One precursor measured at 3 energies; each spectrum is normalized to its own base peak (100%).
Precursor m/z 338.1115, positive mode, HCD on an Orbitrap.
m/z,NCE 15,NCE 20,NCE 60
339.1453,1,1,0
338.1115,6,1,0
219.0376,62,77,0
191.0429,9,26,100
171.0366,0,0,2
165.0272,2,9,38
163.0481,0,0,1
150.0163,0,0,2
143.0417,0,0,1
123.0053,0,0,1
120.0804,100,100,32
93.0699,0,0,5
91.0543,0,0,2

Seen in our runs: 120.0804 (C8H10N+) tops the low-energy scan, 191.0429 (C7H6F3N2O+) tops the high-energy scan.
Adduct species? [M+H]+. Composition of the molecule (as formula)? C16H14F3N3O2. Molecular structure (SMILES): CC(C(=O)N1Cc2ccccc2C1)n1nc(C(F)(F)F)ccc1=O.
